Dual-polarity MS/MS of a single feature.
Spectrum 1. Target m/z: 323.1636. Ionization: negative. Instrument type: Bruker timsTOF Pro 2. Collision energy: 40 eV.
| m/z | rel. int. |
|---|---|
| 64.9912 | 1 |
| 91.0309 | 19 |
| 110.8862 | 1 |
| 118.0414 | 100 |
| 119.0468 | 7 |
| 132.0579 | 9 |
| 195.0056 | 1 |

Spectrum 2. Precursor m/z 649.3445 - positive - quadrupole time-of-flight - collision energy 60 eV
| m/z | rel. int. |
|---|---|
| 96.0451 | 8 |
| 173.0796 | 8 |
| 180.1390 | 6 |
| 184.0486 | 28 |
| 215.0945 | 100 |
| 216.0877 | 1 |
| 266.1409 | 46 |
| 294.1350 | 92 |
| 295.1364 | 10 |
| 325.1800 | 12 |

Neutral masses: 324.1709 from 323.1636 as [M-H]-; 324.1686 from 649.3445 as [2M+H]+.
- Give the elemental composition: C17H20N6O
- Assign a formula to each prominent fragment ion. from the [M-H]- precursor, 132.0579 C7H6N3-, 118.0414 C6H4N3-, 91.0309 C5H3N2-
- Any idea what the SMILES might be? Cc1nn(C)c(C)c1C1C(Nc2ccc(C#N)cn2)CC(=O)N1C
